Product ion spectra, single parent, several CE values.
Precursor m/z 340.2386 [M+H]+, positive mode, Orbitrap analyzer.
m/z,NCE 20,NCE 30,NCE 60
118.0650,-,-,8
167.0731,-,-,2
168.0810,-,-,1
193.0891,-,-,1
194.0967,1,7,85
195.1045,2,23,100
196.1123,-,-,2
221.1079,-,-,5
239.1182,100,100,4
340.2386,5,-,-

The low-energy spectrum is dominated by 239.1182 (C15H15N2O+), the high-energy spectrum by 195.1045 (C14H13N+).
1. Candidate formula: C21H29N3O
2. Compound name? disopyramide
3. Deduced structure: C(C)(C)N(CCC(C(N)=O)(c1ccccc1)c1ccccn1)C(C)C
